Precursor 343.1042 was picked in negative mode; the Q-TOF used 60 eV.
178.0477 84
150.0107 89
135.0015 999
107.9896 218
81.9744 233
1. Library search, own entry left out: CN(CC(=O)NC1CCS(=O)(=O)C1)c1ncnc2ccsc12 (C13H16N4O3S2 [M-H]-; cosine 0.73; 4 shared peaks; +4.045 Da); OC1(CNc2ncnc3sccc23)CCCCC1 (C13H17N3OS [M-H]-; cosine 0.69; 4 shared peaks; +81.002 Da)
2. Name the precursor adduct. [M-H]-
3. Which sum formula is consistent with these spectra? C17H17FN4OS
4. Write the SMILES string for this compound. CCN(CC(=O)NCc1ccc(F)cc1)c1ncnc2ccsc12
